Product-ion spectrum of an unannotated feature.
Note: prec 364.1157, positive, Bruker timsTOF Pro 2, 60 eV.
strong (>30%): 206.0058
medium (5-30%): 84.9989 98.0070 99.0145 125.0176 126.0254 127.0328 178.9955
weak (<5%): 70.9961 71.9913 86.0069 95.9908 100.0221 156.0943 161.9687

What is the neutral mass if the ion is [M+H]+? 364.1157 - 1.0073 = 363.1084 Da.
Mass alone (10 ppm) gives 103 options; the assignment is C17H21N3O2S2, error +2.5 ppm, RDBE 9.
Taking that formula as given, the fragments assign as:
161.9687 C4H4NO2S2+, loss of C13H18N2
127.0328 C5H7N2S+, loss of C12H15NO2S
126.0254 C5H6N2S+, loss of C12H16NO2S
125.0176 C5H5N2S+, loss of C12H17NO2S
100.0221 C4H6NS+, loss of C13H16N2O2S
99.0145 C4H5NS+, loss of C13H17N2O2S
98.0070 C4H4NS+, loss of C13H18N2O2S
These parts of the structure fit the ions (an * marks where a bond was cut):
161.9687 *c1nc(C)c(S(*)(=O)=O)s1
100.0221 *c1nc(C)c(*)s1
99.0145 *c1nc(C)c(*)s1
98.0070 *c1nc(C)c(*)s1
Hence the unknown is Cc1cc(C)cc(C2=CCN(c3nc(C)c(S(N)(=O)=O)s3)CC2)c1, corresponding to C17H21N3O2S2.
